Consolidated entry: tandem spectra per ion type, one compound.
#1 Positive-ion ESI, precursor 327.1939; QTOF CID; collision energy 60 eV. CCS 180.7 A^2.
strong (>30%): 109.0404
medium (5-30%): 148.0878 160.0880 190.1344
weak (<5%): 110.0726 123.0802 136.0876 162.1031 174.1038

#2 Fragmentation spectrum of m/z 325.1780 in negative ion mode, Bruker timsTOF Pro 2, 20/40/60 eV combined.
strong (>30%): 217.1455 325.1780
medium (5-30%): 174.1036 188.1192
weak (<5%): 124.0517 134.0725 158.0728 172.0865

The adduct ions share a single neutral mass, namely 326.1866 from 327.1939 as [M+H]+, 326.1853 from 325.1780 as [M-H]-.
{"formula": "C17H22N6O", "fragments": "from the [M+H]+ precursor, 190.1344 C11H16N3+; 160.0880 C9H10N3+; 148.0878 C8H10N3+; 136.0876 C7H10N3+; 109.0404 C5H5N2O+", "smiles": "Cc1cc(C(=O)N2CC(c3nc(C4CC4)n[nH]3)C(C3CC3)C2)[nH]n1"}
